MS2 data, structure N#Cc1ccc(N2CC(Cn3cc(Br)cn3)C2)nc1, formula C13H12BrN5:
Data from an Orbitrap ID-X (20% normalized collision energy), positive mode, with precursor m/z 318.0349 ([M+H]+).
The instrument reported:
- +++ (over 30%): 172.087 [C10H10N3+] 318.035 [C13H13BrN5+]
- ++ (5 to 30%): 132.056 [C7H6N3+] 198.987 [C7H8BrN2+]
- + (up to 5%): 186.987 [C6H8BrN2+]
